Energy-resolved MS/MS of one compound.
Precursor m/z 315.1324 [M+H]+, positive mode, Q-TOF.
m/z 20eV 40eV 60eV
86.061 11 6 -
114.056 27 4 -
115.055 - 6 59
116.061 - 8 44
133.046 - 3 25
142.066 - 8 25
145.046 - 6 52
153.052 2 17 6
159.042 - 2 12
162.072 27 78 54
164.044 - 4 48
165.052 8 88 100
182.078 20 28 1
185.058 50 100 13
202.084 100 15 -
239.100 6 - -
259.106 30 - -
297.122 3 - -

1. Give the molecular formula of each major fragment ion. 259.106 C12H14F3N2O+, 202.084 C10H11F3N+, 185.058 C10H8F3+, 159.042 C8H6F3+, 116.061 C9H8+, 114.056 C5H8NO2+, 86.061 C4H8NO+
2. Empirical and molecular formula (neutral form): C15H17F3N2O2
3. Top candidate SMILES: CCC(=O)NCC(=O)NC1CC1c1ccccc1C(F)(F)F
